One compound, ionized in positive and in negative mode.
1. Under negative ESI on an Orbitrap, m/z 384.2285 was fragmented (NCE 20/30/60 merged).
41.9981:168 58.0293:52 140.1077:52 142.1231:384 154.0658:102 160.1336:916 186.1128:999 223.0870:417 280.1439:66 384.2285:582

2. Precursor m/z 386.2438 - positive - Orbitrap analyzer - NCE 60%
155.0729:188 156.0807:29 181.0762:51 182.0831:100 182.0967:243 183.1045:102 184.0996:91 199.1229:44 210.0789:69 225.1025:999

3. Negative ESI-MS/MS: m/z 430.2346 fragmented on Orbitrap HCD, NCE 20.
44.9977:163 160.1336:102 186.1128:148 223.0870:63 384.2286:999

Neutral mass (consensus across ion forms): 385.2358 from 384.2285 as [M-H]-, 385.2365 from 386.2438 as [M+H]+, 385.2364 from 430.2346 as [M+HCOO]-
{"formula": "C22H31N3O3", "fragments": "from the [M-H]- precursor, 223.0870 C14H11N2O-, 186.1128 C9H16NO3-, 160.1336 C8H18NO2-, 142.1231 C8H16NO-, 41.9981 CNO-", "smiles": "CC(NC(=O)NC(CO)CC(O)C(C)(C)C)c1ccc(-c2ccncc2)cc1"}
